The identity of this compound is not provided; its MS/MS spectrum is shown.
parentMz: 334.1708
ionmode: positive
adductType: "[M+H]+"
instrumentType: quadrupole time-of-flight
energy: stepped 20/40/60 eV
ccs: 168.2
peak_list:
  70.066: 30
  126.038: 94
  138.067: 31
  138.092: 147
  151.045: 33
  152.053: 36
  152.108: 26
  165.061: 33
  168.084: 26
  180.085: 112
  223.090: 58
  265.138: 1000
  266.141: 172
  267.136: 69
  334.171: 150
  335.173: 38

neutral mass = 333.1623
precursor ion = C16H24N5OS+
fragments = 265.138 C14H21N2OS+; 223.090 C11H15N2OS+; 180.085 C10H14NS+; 138.092 C8H12NO+; 126.038 C6H8NS+
formula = C16H23N5OS
rdbe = 8
groups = amide; piperidine; thiazole
smiles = Cc1nc(C2CCCN(C(=O)CCCn3cncn3)C2)sc1C
